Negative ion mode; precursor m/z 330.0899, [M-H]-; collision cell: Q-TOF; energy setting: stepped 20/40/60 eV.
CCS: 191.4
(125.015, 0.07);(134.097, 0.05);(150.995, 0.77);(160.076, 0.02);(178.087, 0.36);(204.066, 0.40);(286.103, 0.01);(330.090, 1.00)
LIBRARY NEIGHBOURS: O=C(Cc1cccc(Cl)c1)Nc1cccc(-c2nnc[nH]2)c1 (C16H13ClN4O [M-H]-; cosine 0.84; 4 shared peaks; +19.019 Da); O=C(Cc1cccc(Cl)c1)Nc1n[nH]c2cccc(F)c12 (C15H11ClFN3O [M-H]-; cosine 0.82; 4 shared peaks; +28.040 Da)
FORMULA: C18H18ClNO3
FRAGMENTS: 204.066 C11H10NO3-, 178.087 C10H12NO2-, 150.995 C8H4ClO-, 134.097 C9H12N-, 125.015 C7H6Cl-
NAME: 3-{4-[2-(4-chlorophenyl)acetamido]phenyl}-2-methylpropanoic acid
SMILES: CC(Cc1ccc(NC(=O)Cc2ccc(Cl)cc2)cc1)C(=O)O
